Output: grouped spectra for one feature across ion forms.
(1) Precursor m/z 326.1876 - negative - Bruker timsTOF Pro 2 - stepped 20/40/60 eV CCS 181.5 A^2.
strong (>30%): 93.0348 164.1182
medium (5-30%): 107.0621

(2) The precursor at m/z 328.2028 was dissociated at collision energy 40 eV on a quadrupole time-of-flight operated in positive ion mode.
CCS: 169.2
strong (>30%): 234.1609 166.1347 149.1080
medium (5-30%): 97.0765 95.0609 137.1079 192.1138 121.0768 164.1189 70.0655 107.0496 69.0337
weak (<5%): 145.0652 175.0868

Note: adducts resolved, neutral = 327.1949 from 326.1876 as [M-H]-, 327.1955 from 328.2028 as [M+H]+.
Which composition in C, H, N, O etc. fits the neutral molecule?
C19H25N3O2
Peak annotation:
from the [M+H]+ precursor, 234.1609 C13H20N3O+, 166.1347 C9H16N3+, 149.1080 C9H13N2+, 97.0765 C5H9N2+, 95.0609 C5H7N2+
Assigned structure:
Cc1cc(C2CCCN(C(=O)CCCOc3ccccc3)C2)n[nH]1
